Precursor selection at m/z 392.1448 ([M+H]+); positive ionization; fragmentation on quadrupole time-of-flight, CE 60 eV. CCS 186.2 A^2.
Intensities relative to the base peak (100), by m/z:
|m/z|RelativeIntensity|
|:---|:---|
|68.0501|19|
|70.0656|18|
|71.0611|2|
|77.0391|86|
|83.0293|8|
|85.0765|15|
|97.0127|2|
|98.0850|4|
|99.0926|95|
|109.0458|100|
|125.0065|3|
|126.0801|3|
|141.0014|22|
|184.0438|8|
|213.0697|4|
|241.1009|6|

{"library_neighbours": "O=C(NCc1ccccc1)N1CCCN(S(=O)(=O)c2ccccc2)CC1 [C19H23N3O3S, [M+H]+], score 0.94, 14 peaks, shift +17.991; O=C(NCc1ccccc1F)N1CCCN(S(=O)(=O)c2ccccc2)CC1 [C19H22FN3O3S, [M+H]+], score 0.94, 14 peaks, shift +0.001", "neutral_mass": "391.1366", "candidate_formulas": "C19H22FN3O3S (+2.4 ppm), C14H29Cl2FN3O2P (+4.3 ppm), C14H23ClFN7OS (+4.6 ppm); 122 CHNOPSFCl formulas within 10 ppm", "formula": "C19H22FN3O3S", "fragments": "109.0458 C7H6F+; 99.0926 C5H11N2+; 77.0391 C6H5+", "smiles": "O=C(NCc1ccc(F)cc1)N1CCCN(S(=O)(=O)c2ccccc2)CC1"}
